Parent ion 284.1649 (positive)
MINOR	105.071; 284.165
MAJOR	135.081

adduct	[M+H]+
candidate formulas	C18H21NO2 (+1.4 ppm), C13H24F3NS (-1.9 ppm), C10H26ClN5S (-7.5 ppm); 18 CHNOPSFCl formulas within 10 ppm
formula	C18H21NO2
smiles	COc1cc(CNC2COc3ccccc3C2)ccc1C
instrument	Bruker timsTOF Pro 2
collision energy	20 eV
ccs	172.8
